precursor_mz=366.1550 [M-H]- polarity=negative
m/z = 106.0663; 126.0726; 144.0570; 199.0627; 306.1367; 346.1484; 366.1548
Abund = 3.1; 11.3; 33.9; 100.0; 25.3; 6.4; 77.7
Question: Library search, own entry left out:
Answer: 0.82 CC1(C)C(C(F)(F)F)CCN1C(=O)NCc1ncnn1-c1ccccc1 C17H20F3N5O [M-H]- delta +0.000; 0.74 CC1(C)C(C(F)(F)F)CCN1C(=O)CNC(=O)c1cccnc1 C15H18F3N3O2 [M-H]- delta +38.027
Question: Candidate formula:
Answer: C17H20F3N5O
Question: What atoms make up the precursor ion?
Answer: C17H19F3N5O-
Question: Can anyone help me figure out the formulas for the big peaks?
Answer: 306.1367 C17H16N5O-; 199.0627 C10H7N4O-; 144.0570 C8H6N3-
Question: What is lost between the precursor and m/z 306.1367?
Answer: F3H3
Question: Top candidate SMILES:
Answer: CC1(C)C(C(F)(F)F)CCN1C(=O)NCc1ccnc(-n2cccn2)c1
Question: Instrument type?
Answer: Bruker timsTOF Pro 2
Question: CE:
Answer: 20/40/60 eV combined
Question: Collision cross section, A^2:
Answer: 187.0
